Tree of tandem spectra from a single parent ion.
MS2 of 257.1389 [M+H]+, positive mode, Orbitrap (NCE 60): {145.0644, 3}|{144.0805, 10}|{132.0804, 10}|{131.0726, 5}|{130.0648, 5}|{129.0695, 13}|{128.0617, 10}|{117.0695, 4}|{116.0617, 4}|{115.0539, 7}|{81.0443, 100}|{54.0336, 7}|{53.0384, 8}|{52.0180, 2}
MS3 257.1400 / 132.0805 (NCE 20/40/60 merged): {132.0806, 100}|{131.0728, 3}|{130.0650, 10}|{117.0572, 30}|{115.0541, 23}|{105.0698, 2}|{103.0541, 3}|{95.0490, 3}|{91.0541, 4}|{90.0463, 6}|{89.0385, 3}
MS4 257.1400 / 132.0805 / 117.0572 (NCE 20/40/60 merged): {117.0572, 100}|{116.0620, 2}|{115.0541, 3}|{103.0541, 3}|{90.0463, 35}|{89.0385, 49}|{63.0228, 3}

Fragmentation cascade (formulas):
C14H17N4O+, minus C5H7N3O gives C9H10N+, minus CH3 gives C8H7N+
- Empirical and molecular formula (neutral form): C14H16N4O
- Tentative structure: NC1c2ccccc2CC1NC(=O)Cn1cccn1
- Proper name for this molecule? N-[(1R,2R)-1-amino-2,3-dihydro-1H-inden-2-yl]-2-(1H-pyrazol-1-yl)acetamide
